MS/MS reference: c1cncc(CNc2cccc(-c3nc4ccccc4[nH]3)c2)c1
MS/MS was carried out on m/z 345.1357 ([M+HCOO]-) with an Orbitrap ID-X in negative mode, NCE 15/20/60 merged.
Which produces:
s (above 30% of base peak) at m/z 207.0791 [C13H9N3-] 299.1302.
m (5-30%) at m/z 180.0683.
